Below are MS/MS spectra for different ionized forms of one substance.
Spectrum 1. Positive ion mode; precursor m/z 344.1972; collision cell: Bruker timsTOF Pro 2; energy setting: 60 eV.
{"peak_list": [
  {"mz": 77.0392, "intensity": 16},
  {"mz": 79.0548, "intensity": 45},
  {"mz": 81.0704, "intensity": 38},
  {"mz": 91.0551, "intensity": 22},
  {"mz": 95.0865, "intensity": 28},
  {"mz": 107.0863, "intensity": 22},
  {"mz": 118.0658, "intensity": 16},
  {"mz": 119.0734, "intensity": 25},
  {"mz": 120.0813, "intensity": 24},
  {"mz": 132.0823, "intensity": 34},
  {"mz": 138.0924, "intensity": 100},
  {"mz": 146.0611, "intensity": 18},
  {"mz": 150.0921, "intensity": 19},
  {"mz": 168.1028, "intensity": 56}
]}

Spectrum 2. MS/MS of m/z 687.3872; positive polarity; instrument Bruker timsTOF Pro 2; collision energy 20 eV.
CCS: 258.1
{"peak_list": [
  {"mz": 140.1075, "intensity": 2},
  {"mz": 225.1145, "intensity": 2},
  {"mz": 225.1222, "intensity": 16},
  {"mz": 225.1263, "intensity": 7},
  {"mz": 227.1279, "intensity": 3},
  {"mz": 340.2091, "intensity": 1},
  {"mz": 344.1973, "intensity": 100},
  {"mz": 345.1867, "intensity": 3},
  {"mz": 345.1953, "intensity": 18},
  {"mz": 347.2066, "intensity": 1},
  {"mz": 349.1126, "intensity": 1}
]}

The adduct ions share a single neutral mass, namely 343.1899 from 344.1972 as [M+H]+, 343.1900 from 687.3872 as [2M+H]+.
Which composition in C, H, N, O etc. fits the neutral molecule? C19H25N3O3
Major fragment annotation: from the [M+H]+ precursor, 168.1028 C9H14NO2+, 138.0924 C8H12NO+, 132.0823 C9H10N+, 81.0704 C6H9+, 79.0548 C6H7+
Elucidated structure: O=C(NCC(=O)N1CCc2ccccc21)N1CCC2(CCOCC2)C1
